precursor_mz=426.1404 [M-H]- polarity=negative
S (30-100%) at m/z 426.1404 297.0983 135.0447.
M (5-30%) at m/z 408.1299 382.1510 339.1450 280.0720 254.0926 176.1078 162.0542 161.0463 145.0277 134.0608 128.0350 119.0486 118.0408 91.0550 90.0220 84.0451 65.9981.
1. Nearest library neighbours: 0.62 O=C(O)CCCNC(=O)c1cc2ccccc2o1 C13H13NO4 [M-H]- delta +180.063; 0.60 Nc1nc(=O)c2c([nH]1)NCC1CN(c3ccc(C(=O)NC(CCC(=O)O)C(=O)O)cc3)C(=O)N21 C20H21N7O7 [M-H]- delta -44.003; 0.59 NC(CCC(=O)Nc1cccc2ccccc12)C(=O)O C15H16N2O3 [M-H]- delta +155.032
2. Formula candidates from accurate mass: C13H26N5O9P (+2.0 ppm), C12H22FN7O9 (+3.2 ppm), C20H21N5O6 (-3.5 ppm), C22H23FN3O3P (+3.7 ppm); 85 CHNOPSFCl formulas within 5 ppm
3. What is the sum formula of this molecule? C20H21N5O6
4. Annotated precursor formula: C20H20N5O6-
5. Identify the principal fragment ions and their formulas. 382.1510 C19H20N5O4-; 339.1450 C18H19N4O3-; 161.0463 C7H5N4O-; 119.0486 C6H5N3-; 84.0451 C4H6NO-
6. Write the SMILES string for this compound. c1cc(CCC2=CN=C3NC(N)=NC(=O)C23)ccc1C(=O)NC(CCC(=O)O)C(=O)O
7. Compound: Pemetrexed (disodium hemipenta
8. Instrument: Orbitrap ID-X, MSn scans merged into one pseudo-MS2
9. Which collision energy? merged NCE 20/30/40/60
